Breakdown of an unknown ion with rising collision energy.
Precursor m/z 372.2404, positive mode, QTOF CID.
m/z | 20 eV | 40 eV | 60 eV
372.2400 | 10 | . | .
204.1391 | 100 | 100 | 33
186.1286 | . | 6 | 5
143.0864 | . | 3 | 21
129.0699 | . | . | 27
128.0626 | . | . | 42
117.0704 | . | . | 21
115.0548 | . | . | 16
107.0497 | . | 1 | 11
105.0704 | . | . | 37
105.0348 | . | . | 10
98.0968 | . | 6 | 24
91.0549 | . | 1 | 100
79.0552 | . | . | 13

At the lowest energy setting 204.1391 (C13H18NO+) is the base peak; at the highest, 91.0549 (C7H7+) is.
{"adduct": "[M+H]+", "formula": "C20H29N5O2", "smiles": "OCC1(c2ccccc2)CCCN(Cc2nnnn2CC2CCOCC2)C1"}
